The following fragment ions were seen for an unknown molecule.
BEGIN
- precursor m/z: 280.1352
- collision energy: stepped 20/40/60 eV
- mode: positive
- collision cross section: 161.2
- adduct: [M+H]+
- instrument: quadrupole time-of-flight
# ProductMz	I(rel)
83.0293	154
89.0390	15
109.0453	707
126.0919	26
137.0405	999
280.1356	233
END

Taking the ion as [M+H]+, the neutral mass is 280.1352 - 1.0073 = 279.1279 Da.
formula_candidates=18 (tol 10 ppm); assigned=C15H18FNO3; error=+3.1 ppm; rdbe=7
Fragment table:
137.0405 C8H6FO+, loss of C7H13NO2
109.0453 C7H6F+, loss of C8H13NO3; fluorobenzyl
Candidate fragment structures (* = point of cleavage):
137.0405 *C(=O)c1cccc(F)c1C
109.0453 *c1cccc(F)c1C
Note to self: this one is Cc1c(F)cccc1C(=O)N1CCC(C(=O)O)C(C)C1, C15H18FNO3.
